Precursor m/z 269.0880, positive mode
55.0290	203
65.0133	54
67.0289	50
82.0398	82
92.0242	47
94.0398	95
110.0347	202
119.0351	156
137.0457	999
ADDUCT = [M+H]+
NEUTRAL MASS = 268.0808
FORMULA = C10H12N4O5
FRAGMENTS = 137.0457 C5H5N4O+; 119.0351 C5H3N4+
NEUTRAL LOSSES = C5H8O4 (an anhydropentose) to 137.0457
SMILES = n1c[nH]c2c(ncn2C2OC(CO)C(O)C2O)c1=O
NAME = inosine
REPORTED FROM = Homo sapiens, Fritillaria thunbergii, Escherichia coli and 10 more
INSTRUMENT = Orbitrap ID-X, MSn scans merged into one pseudo-MS2
COLLISION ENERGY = merged NCE 15/20/40/60
